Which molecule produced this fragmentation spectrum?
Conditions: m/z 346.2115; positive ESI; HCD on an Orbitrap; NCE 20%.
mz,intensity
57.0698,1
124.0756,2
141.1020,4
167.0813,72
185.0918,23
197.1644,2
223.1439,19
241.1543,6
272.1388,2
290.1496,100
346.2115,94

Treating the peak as [M+H]+ leaves a neutral of 346.2115 - 1.0073 = 345.2042 Da.
Exam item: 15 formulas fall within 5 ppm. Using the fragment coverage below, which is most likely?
C9H25F2N9O3 -1.8 ppm, 56%
C17H29F2N3S -2.3 ppm, 56%
C19H27N3O3 -2.9 ppm, 100%
We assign C19H27N3O3, which fits the MS/MS peaks best (-2.9 ppm; RDBE = 8).
Which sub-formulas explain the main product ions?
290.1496 C15H20N3O3+, loss of butene (C4H8)
223.1439 C12H19N2O2+, loss of C7H9NO
167.0813 C8H11N2O2+, loss of C11H17NO
141.1020 C7H13N2O+, loss of C12H15NO2
Candidate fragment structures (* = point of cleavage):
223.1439 *C(=O)c1cn(CC(C)C)nc1OCC(C)C
Note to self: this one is COc1cccc(NC(=O)c2cn(CC(C)C)nc2OCC(C)C)c1, C19H27N3O3.
